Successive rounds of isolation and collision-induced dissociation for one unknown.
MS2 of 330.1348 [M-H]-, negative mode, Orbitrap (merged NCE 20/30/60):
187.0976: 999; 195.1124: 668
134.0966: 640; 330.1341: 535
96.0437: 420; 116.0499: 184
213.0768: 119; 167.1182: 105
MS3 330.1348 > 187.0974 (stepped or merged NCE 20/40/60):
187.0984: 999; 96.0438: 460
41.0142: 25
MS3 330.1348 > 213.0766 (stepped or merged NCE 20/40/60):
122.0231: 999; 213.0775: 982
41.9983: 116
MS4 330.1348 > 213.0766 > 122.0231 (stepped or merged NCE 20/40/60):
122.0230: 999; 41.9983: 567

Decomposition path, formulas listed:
C19H16N5O- -(C8H7N)-> C11H9N4O- -(C7H7)-> C4H2N4O-
Formula	C19H17N5O
Name	N-(5-phenethyl-1H-1,2,4-triazol-3-yl)-1H-indole-6-carboxamide
Smiles	O=C(Nc1n[nH]c(CCc2ccccc2)n1)c1ccc2cc[nH]c2c1
